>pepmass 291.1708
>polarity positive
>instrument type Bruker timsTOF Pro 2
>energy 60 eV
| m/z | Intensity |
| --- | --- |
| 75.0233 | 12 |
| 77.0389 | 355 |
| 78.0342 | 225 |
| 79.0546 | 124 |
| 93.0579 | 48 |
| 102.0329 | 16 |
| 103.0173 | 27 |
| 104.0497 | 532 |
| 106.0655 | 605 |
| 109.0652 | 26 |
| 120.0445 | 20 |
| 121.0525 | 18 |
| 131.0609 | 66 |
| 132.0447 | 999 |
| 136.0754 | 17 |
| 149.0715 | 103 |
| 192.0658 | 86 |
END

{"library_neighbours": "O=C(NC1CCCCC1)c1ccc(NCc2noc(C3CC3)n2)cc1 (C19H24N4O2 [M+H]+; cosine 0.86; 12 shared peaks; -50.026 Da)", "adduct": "[M+H]+", "formula": "C16H22N2O3", "diagnostic_ions": "77.0389 = phenyl", "groups": "ester, amide, methoxy, aniline nitrogen, benzene ring", "smiles": "COC(=O)CNc1ccc(C(=O)NC2CCCCC2)cc1"}
